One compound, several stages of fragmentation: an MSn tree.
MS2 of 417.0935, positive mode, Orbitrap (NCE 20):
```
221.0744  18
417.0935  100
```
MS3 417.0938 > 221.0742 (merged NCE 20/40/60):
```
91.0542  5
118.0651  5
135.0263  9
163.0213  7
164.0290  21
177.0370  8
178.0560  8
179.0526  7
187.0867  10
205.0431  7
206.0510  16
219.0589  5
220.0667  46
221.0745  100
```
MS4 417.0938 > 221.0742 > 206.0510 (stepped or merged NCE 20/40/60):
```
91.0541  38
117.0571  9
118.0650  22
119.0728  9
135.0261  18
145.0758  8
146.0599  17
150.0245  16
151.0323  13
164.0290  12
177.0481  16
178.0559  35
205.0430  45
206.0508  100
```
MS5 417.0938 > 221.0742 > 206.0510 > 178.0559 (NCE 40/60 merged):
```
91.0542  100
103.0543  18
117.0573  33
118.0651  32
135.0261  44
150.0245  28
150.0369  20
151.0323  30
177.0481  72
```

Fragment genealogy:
C20H21N2O4S2+ -(C9H8O3S)-> C11H13N2OS+ -(CH3)-> C10H10N2OS+ -(CO)-> C9H10N2S+
Adduct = [M+H]+
Formula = C20H20N2O4S2
Smiles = COc1ccc(-c2nc(NC(=O)CS(=O)(=O)c3ccc(C)cc3)sc2C)cc1
